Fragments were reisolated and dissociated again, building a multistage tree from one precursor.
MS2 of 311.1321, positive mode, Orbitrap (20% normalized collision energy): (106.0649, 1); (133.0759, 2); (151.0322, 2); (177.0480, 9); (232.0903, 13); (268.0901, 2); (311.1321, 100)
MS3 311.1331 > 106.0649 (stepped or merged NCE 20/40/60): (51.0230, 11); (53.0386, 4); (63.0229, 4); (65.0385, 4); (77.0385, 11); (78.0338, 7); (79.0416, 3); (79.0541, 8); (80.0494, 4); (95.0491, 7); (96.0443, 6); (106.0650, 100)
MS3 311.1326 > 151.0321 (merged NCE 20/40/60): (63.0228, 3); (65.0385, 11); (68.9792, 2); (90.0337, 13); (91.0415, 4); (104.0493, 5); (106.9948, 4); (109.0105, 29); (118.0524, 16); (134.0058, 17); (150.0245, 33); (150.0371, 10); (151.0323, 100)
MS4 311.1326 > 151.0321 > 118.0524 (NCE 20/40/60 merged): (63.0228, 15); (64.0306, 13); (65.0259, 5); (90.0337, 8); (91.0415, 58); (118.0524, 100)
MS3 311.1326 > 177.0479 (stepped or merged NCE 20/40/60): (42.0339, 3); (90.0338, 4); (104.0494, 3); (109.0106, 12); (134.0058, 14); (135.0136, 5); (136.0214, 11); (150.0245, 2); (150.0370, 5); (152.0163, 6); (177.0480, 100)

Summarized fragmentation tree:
C17H19N4S+ -(C10H11N3S)-> C7H8N+
C17H19N4S+ -(C10H12N2)-> C7H7N2S+ -(HS)-> C7H6N2+
C17H19N4S+ -(C8H10N2)-> C9H9N2S+
Q: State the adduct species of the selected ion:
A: [M+H]+
Q: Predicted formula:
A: C17H18N4S
Q: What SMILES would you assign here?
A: c1ccc2c(N3CCN(Cc4ccncc4)CC3)nsc2c1
